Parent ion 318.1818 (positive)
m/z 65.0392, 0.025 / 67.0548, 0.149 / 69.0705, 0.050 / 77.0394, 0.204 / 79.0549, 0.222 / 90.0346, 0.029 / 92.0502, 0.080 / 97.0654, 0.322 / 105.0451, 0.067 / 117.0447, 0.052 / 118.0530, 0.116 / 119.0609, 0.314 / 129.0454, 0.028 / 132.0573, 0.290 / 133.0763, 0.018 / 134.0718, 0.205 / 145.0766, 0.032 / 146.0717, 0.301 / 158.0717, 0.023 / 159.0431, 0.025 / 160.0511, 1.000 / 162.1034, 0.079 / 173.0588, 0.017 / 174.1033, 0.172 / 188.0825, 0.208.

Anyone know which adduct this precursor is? [M+H]+. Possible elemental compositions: C17H23N3O3 (+1.8 ppm), C14H27ClF3NO (+3.8 ppm), C13H27F3NO2P (+4.3 ppm), C10H20FN9O2 (+6.7 ppm); 22 CHNOPSFCl formulas within 10 ppm. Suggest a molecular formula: C17H23N3O3. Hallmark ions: 77.0394 = phenyl. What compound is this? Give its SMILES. CCn1c(NC(=O)C2(COC)CCOCC2)nc2ccccc21. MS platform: Bruker timsTOF Pro 2. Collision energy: 60 eV. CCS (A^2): 175.7.
